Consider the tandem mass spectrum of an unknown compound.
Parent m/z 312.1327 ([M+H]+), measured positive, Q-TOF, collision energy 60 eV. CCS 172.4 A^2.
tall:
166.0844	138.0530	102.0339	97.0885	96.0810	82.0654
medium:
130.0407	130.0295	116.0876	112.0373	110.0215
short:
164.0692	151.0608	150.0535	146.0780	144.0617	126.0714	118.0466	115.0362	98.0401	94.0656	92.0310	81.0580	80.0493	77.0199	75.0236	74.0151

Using [M+H]+, the arithmetic 312.1327 - 1.0073 gives 311.1254 Da for M.
Formula: C15H16F3N3O, +2.8 ppm, RDBE 8 (one of 35 candidates at 10 ppm).
Given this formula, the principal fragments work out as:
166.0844 C7H11F3N+, loss of C8H6N2O
138.0530 C5H7F3N+, loss of C10H10N2O
102.0339 C7H4N+, loss of C8H13F3N2O
96.0810 C6H10N+, loss of C9H7F3N2O
82.0654 C5H8N+, loss of C10H9F3N2O
The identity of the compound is CN1CC(NC(=O)c2cccc(C#N)c2)CCC1C(F)(F)F, formula C15H16F3N3O.
